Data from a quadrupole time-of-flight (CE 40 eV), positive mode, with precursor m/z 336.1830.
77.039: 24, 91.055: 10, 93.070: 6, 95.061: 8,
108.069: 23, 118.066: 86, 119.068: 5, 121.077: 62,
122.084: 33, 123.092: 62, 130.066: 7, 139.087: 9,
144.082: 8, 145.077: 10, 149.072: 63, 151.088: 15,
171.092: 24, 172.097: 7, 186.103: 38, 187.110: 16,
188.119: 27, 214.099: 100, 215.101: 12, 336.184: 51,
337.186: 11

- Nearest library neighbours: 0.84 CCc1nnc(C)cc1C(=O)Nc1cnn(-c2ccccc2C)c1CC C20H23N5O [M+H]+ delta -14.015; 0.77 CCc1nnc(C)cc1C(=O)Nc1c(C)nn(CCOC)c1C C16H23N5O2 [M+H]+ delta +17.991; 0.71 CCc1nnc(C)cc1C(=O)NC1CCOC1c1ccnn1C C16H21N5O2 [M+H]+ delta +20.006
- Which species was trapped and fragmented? [M+H]+
- Determine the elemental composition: C19H21N5O
- Precursor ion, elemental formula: C19H22N5O+
- Can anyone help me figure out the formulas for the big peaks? 214.099 C12H12N3O+; 149.072 C8H9N2O+; 121.077 C7H9N2+
- Assign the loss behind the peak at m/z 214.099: C7H10N2
- Compute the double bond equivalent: 12
- Proposed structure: n1(-c2ccccc2)nc(C)c(NC(=O)c2cc(C)nnc2CC)c1C
